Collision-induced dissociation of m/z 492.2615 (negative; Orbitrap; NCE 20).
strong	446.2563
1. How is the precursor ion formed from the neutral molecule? [M+HCOO]-
2. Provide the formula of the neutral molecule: C26H33N5O2
3. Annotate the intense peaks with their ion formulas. 446.2563 C26H32N5O2-
4. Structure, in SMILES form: CCOC(=O)c1nc(NCCCN2CCN(c3cc(C)ccc3C)CC2)c2ccccc2n1
